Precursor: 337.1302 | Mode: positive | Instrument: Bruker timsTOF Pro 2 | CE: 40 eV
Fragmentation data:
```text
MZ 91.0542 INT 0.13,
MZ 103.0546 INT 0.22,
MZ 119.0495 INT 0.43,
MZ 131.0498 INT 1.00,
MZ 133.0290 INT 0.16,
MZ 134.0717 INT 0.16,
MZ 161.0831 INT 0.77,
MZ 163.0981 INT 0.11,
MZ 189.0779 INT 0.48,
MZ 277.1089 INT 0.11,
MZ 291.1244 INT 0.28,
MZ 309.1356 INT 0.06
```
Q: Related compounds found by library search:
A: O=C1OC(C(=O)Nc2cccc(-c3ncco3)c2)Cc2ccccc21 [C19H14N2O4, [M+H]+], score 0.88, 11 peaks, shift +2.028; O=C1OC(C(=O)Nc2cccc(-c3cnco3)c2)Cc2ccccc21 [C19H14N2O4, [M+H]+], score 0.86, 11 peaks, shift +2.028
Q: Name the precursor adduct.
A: [M+H]+
Q: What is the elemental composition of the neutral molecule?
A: C18H16N4O3
Q: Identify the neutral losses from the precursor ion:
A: CH2O2 (formic acid (or H2O + CO)) to 291.1244
Q: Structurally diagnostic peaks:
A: 91.0542 = benzyl/tropylium
Q: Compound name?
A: N-{1,3-dimethyl-1H-pyrazolo[3,4-b]pyridin-5-yl}-1-oxo-3,4-dihydro-1H-2-benzopyran-3-carboxamide
Q: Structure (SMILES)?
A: Cc1nn(C)c2ncc(NC(=O)C3Cc4ccccc4C(=O)O3)cc12
